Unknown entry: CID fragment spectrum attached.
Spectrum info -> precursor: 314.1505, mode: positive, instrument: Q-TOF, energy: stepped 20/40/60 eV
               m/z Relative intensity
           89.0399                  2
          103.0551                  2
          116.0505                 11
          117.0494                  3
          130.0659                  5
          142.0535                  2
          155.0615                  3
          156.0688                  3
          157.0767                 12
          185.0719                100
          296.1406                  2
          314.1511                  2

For [M+H]+ the neutral molecule weighs 314.1505 - 1.0073 = 313.1432.
For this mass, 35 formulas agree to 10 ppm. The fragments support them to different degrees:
C8H21FN7O3P +1.5 ppm, 87%
C17H19N3O3 +1.9 ppm, 97%
C8H24N7O2PS -5.6 ppm, 88%
C10H16FN9O2 +6.8 ppm, 96%
Fragments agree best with C17H19N3O3, which has 10 rings plus double bonds and a +1.9 ppm error.
How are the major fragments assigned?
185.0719 C11H9N2O+, loss of C6H11NO2
157.0767 C10H9N2+, loss of C7H11NO3
130.0659 C9H8N+, loss of C8H12N2O3
116.0505 C8H6N+, loss of C9H14N2O3
Identified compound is 2-[(2S)-1-[4-(3-methyl-1H-pyrazol-1-yl)benzoyl]pyrrolidin-2-yl]acetic acid; C17H19N3O3; c1(-n2ccc(C)n2)ccc(C(=O)N2CCCC2CC(=O)O)cc1
